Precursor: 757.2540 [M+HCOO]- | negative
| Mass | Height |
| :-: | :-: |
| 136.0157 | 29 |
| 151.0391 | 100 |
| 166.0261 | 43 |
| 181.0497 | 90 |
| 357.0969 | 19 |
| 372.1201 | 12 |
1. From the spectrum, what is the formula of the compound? C33H44O17
2. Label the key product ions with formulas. 372.1201 C20H20O7-; 357.0969 C19H17O7-; 181.0497 C9H9O4-; 151.0391 C8H7O3-
3. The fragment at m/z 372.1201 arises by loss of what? C14H25O12
4. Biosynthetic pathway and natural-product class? Shikimates and Phenylpropanoids > Lignans > Furofuranoid lignans
5. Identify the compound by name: (+)-Medioresinol Di-O-
6. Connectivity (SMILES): COc1cc(C2OCC3C(c4cc(OC)c(OC5OC(CO)C(O)C(O)C5O)c(OC)c4)OCC23)ccc1OC1OC(CO)C(O)C(O)C1O
7. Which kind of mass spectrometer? Orbitrap ID-X
8. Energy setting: NCE 60
